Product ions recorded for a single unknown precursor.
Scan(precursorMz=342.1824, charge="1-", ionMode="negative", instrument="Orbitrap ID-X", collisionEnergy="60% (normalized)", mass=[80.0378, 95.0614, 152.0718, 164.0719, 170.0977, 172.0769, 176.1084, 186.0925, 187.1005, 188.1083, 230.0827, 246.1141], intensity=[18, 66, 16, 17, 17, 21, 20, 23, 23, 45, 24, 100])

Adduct [M-H]- -> M = 342.1824 + 1.0073 = 343.1897 Da
19 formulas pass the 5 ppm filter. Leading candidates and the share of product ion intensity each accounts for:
C10H27FN7O3P -0.1 ppm, 92%
C19H25N3O3 +0.2 ppm, 100%
C9H23F2N9O3 +1.4 ppm, 86%
C12H25N9OS -1.8 ppm, 92%
Scoring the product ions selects C19H25N3O3 (mass error +0.2 ppm, RDBE 9).
How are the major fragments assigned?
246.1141 C14H16NO3-, loss of C5H8N2
230.0827 C13H12NO3-, loss of C6H12N2
188.1083 C12H14NO-, loss of C7H10N2O2
187.1005 C12H13NO-, loss of C7H11N2O2
186.0925 C12H12NO-, loss of C7H12N2O2
176.1084 C11H14NO-, loss of C8H10N2O2
172.0769 C11H10NO-, loss of C8H14N2O2
95.0614 C5H7N2-, loss of C14H17NO3
80.0378 C4H4N2-, loss of C15H20NO3
Fragment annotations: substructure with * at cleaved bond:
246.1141 *C1C(C(=O)OC)=C(C)NC2=C1C(=O)CC(C)(C)C2
188.1083 *C1=C(C)NC2=C(C(=O)CC(C)(C)C2)C1*
187.1005 *C1=C(C)NC2=C(C(=O)CC(C)(C)C2)C1*
186.0925 *C1=C(C)NC2=C(C(=O)CC(C)(C)C2)C1*
These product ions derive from COC(=O)C1=C(C)NC2=C(C(=O)CC(C)(C)C2)C1c1cnn(C)c1C, molecular formula C19H25N3O3.
